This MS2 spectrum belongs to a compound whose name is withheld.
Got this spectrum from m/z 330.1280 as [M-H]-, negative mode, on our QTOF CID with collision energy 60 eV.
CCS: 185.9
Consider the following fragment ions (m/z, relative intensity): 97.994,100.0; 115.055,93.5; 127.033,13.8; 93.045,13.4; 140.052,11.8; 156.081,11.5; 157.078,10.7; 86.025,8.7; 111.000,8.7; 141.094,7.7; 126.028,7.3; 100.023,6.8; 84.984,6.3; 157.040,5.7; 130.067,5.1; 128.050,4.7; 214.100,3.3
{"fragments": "140.052 C10H6N-; 127.033 C5H7N2S-; 115.055 C9H7-; 97.994 C3H2N2S-; 93.045 C5H5N2-", "formula": "C17H21N3O2S", "name": "1-(2,3-dihydro-1H-inden-1-yl)-3-(5-ethyl-1,3-thiazol-2-yl)-1-(2-hydroxyethyl)urea", "smiles": "CCc1cnc(NC(=O)N(CCO)C2CCc3ccccc32)s1"}
